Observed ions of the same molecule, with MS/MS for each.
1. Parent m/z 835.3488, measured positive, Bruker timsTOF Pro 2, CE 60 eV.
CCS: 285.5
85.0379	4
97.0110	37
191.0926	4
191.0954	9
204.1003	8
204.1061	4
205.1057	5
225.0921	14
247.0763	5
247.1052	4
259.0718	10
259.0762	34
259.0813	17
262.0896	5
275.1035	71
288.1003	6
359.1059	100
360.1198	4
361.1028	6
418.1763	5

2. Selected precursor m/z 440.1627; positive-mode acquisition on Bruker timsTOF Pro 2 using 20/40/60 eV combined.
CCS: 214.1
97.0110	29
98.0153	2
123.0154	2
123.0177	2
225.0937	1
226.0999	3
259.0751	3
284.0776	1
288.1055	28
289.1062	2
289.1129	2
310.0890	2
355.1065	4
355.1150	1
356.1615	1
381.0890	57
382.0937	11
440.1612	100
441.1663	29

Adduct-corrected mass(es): 417.1708 from 835.3488 as [2M+H]+, 417.1735 from 440.1627 as [M+Na]+.
1. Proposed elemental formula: C21H27N3O4S
2. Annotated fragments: from the [2M+H]+ precursor, 359.1059 C18H19N2O4S+, 262.0896 C14H16NO2S+, 259.0718 C13H11N2O4+, 204.1003 C12H14NO2+, 97.0110 C5H5S+
3. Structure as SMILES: c1ccsc1C1c2cc(OC)c(OC)cc2CCN1CC(=O)NC(=O)NCCC
